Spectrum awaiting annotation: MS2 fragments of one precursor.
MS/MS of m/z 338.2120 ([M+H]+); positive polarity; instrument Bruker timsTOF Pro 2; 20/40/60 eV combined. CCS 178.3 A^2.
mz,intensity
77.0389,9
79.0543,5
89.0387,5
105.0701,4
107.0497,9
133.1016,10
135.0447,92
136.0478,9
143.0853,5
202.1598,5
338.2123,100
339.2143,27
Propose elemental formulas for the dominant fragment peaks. 202.1598 C14H20N+, 143.0853 C11H11+, 135.0447 C8H7O2+, 133.1016 C10H13+, 107.0497 C7H7O+, 89.0387 C7H5+, 79.0543 C6H7+, 77.0389 C6H5+
Fragment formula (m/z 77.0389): C6H5+
Name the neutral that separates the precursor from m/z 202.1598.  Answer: C8H8O2
Hallmark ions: 77.0389 = phenyl
So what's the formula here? C22H27NO2
Total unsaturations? 10
Structure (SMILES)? CC(C)c1ccc(CC2CCN(Cc3cccc(C(=O)O)c3)C2)cc1
Substance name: 3-[(3-{[4-(propan-2-yl)phenyl]methyl}pyrrolidin-1-yl)methyl]benzoic acid
